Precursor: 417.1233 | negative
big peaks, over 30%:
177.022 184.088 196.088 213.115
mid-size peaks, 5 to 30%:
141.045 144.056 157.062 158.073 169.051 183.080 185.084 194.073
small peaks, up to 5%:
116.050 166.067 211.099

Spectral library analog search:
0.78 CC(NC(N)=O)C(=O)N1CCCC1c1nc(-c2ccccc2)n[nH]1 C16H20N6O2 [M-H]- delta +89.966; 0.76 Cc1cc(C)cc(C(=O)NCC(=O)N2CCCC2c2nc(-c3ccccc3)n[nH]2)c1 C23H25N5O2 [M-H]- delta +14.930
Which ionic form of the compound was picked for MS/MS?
[M-H]-
Which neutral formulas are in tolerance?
C22H27ClN2S2 (+0.4 ppm), C22H19ClN6O (-0.7 ppm), C14H25F2N2O8P (-2.6 ppm), C12H22ClF3N8OS (+6.7 ppm); 210 CHNOPSFCl formulas within 10 ppm
Neutral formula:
C22H19ClN6O
Peak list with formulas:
213.115 C12H13N4-; 196.088 C12H10N3-; 185.084 C10H9N4-; 184.088 C11H10N3-; 177.022 C9H6ClN2-
Deduced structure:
O=C(c1cc(-c2ccccc2Cl)[nH]n1)N1CCCC1c1nc(-c2ccccc2)n[nH]1
Which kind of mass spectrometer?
Bruker timsTOF Pro 2
CE:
60 eV
Collision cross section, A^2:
207.6
